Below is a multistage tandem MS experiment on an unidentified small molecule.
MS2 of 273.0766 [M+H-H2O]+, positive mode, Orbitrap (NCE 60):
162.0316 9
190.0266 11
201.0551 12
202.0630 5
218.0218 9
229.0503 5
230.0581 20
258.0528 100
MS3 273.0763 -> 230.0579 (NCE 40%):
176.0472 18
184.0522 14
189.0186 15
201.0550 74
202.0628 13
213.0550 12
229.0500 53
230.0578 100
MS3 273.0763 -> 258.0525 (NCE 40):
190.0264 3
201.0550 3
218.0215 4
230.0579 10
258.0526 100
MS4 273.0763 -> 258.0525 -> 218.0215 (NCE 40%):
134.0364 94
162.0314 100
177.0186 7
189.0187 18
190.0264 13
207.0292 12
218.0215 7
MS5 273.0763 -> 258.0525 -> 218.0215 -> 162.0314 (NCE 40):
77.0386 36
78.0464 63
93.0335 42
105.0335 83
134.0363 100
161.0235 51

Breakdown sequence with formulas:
C15H13O5+ -(C2H3O)-> C13H10O4+
C15H13O5+ -(CH3)-> C14H10O5+ -(C3H4)-> C11H6O5+ -(C2O2)-> C9H6O3+
Molecular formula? C15H14O6. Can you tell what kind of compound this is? Naphthopyrans / Naphthopyranones. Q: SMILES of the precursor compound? c1c(O)cc2cc3c(c(O)c2c1OC)C(=O)CC(C)(O)O3. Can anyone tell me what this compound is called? O8-Demethylfonsecin B.
